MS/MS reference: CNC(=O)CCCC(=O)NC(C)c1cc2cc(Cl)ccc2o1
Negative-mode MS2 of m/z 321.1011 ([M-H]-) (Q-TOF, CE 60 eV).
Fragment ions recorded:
{"mz_array": [153.0113, 150.9953, 117.0343, 178.0069, 194.0401, 84.0452, 158.0602, 112.0408, 117.0414, 72.0456], "intensity_array": [100, 18, 12, 9, 9, 7, 5, 5, 3, 2], "label": ["C8H6ClO-", "C8H4ClO-", "C8H5O-", "C9H5ClNO-", "", "C4H6NO-", "C10H8NO-", "C5H6NO2-", "", "C3H6NO-"]}
Collision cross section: 181.4
